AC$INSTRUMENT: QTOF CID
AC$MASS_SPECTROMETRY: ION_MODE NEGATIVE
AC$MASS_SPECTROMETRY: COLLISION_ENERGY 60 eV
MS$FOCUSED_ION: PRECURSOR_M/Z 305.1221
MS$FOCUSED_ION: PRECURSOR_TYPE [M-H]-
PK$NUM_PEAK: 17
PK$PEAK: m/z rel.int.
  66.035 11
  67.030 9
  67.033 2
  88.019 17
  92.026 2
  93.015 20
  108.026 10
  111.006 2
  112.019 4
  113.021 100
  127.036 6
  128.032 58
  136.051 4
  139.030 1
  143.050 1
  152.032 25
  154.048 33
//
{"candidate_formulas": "C15H16F2N4O (+0.5 ppm), C12H23ClN4OS (+4.1 ppm), C9H21ClF2N4O3 (+7.7 ppm); 37 CHNOPSFCl formulas within 10 ppm", "formula": "C15H16F2N4O", "fragments": "154.048 C8H6F2N-; 128.032 C6H4F2N-; 113.021 C6H3F2-", "name": "1-(3,4-difluorophenyl)-4-(1H-pyrazole-3-carbonyl)-1,4-diazepane", "smiles": "C1CN(C(=O)c2cc[nH]n2)CCCN1c1ccc(F)c(F)c1"}
